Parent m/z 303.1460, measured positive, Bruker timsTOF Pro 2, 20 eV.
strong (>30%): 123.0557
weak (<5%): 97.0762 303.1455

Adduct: [M+H]+
Candidate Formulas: C15H18N4O3 (+2.8 ppm), C7H23ClN8OS (-5.6 ppm), C10H24FN2O5P (-6.5 ppm); 31 CHNOPSFCl formulas within 10 ppm
Formula: C15H18N4O3
Fragments: 123.0557 C6H7N2O+; 97.0762 C5H9N2+
Groups: amide; methoxy; benzene ring; pyrazole
Smiles: Cn1ncc(C(=O)Nc2cc(NC(C)=O)ccc2OC)c1C
